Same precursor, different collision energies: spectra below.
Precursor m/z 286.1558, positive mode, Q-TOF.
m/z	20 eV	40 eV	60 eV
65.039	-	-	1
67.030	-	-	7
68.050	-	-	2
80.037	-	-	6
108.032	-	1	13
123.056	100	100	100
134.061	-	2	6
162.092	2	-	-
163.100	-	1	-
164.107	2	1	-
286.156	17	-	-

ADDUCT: [M+H]+
FRAGMENTS: 123.056 C6H7N2O+; 108.032 C5H4N2O+
FORMULA: C16H19N3O2
SMILES: CCc1cc(C(=O)N2CC(C)Oc3cc(C)ccc32)[nH]n1
